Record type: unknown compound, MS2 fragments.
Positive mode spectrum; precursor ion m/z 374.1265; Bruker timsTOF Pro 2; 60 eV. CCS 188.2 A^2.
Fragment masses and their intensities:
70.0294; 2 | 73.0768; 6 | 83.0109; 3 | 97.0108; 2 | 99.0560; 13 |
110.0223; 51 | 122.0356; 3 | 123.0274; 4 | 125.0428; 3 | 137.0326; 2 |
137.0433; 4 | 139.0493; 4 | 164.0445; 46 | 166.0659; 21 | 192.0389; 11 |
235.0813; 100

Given [M+H]+, one obtains M = 374.1265 - 1.0073 = 373.1192 Da.
Elemental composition C15H18F3N5OS (+2.2 ppm, RDBE 8), picked from 101 formulas within 10 ppm.
Interpreting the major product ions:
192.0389 C6H5F3N3O+, loss of C9H14N2S
164.0445 C5H5F3N3+, loss of C10H14N2OS
99.0560 C4H7N2O+, loss of C11H12F3N3S
73.0768 C3H9N2+, loss of C12H10F3N3OS
Pieces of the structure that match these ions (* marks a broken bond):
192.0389 *C(=O)Nc1cnn(CC(F)(F)F)c1
164.0445 *Nc1cnn(CC(F)(F)F)c1
Assigned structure O=C(NCCN1CCc2sccc2C1)Nc1cnn(CC(F)(F)F)c1; molecular formula C15H18F3N5OS.
